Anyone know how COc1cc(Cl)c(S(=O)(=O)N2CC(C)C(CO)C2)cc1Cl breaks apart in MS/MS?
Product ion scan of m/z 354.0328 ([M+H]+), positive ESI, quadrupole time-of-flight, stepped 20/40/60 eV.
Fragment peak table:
Intense [over 30%]	111.000 [C6H4Cl+] 174.972 [C7H5Cl2O+] 190.967 238.933 [C7H5Cl2O3S+] 336.022 [C13H16Cl2NO3S+] 354.033 [C13H18Cl2NO4S+]
Moderate [5 to 30%]	96.081 [C6H10N+] 112.008 112.979 114.092 [C6H12NO+] 140.974 146.977 [C6H5Cl2+] 159.948 162.971 [C6H5Cl2O+] 267.960 [C8H8Cl2NO3S+]
Faint [up to 5%]	75.023
